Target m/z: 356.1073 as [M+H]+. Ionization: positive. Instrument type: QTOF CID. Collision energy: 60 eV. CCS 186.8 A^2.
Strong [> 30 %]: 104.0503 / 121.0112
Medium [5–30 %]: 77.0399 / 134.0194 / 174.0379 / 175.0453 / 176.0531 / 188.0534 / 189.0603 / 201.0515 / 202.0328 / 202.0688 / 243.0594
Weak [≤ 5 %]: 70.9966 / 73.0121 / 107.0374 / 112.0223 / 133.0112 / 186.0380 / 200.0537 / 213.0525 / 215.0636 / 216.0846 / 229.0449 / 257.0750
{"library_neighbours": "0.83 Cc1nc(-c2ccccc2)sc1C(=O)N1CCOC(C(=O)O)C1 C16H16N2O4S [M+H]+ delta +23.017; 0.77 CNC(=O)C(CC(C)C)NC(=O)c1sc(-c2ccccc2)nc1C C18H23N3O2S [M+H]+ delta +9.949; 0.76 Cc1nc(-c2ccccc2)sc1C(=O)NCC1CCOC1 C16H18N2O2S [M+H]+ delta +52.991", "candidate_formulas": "C13H20F2NO6P (+1.1 ppm), C18H17N3O3S (+2.7 ppm), C12H20Cl2FN5O2 (+6.2 ppm), C9H16F2N7O4P (+8.7 ppm), C15H19ClFN5S (-9.4 ppm); 94 CHNOPSFCl formulas within 10 ppm", "formula": "C18H17N3O3S", "smiles": "Cc1nc(-c2ccccc2)sc1C(=O)N(C1CC1)C1CC(=O)NC1=O", "name": "N-cyclopropyl-N-(2,5-dioxopyrrolidin-3-yl)-4-methyl-2-phenyl-1,3-thiazole-5-carboxamide"}
